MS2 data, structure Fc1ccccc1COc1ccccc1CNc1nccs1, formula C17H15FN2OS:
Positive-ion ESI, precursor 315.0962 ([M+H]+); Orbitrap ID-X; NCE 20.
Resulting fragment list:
101.0167 7 C3H5N2S+
109.0447 50 C7H6F+
113.0167 10 C4H5N2S+
209.0545 9
215.0867 100 C14H12FO+
315.0963 24 C17H16FN2OS+
